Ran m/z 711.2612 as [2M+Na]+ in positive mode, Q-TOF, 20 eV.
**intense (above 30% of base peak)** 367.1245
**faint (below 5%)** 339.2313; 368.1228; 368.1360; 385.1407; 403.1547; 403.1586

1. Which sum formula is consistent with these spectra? C16H19F3N2O3
